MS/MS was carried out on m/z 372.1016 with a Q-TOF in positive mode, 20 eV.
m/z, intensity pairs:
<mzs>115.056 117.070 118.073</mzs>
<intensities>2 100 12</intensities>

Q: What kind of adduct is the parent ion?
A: [M+H]+
Q: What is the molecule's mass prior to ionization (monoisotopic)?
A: 371.0940
Q: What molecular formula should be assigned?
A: C18H17N3O4S
Q: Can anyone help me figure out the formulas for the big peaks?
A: 117.070 C9H9+
Q: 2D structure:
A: CN(C1Cc2ccccc2C1)S(=O)(=O)c1ccc2[nH]c(=O)[nH]c(=O)c2c1
